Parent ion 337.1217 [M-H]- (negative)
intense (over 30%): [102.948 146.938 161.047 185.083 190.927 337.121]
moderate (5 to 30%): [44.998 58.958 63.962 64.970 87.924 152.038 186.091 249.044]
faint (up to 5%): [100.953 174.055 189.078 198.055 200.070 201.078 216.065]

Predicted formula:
C16H22N2O4S
Fragment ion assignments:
186.091 C12H12NO-, 152.038 C4H10NO3S-, 64.970 HO2S-, 63.962 O2S-
Suggested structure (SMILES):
C1(C)C(=O)N2CCCc3cc(S(=O)(=O)NCCCOC)cc1c32
Instrument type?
Orbitrap ID-X
Collision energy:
NCE 20/45/60 merged
